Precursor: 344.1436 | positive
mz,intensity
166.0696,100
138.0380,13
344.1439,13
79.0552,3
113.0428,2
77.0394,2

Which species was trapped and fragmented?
[M+H]+
Formula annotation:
C18H21N3O2S
Q: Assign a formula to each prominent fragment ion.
166.0696 C9H12NS+, 138.0380 C7H8NS+, 79.0552 C6H7+
The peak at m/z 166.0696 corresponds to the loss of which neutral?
C9H10N2O2
Any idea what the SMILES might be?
c1(C(C)NC(=O)C(=O)Nc2ccc(C)cc2)nc2c(s1)CCCC2
Identity:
N'-(4-methylphenyl)-N-[1-(4,5,6,7-tetrahydro-1,3-benzothiazol-2-yl)ethyl]ethanediamide
Instrument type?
Bruker timsTOF Pro 2
CE:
20/40/60 eV combined
Collision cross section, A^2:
188.8
